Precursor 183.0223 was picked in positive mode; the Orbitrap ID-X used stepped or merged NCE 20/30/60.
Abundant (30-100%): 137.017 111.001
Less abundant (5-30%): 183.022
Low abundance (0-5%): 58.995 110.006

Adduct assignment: [M+H]+
What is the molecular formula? C7H6N2O2S
Index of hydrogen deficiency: 6
Q: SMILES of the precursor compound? O=C([O-])Cc1c[n+]2ccsc2[nH]1
